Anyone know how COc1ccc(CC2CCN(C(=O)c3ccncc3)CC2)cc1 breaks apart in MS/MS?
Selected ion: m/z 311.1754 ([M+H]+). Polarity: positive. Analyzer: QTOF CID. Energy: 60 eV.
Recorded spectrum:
{"mz": [161.108, 144.058, 132.083, 123.056, 121.066, 108.045, 107.050, 107.038, 106.066, 106.030, 96.046, 91.055, 80.051, 79.043, 78.035, 77.040], "intensity": [3, 2, 3, 4, 22, 3, 3, 4, 3, 3, 4, 4, 91, 100, 7, 4], "ann": ["C10H13N2+", "C10H8O+", "", "C6H7N2O+", "C8H9O+", "C6H6NO+", "C7H7O+", "C6H5NO+", "C7H8N+", "C6H4NO+", "C5H6NO+", "C7H7+", "C5H6N+", "C5H5N+", "C5H4N+", "C6H5+"]}
Collision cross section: 188.3
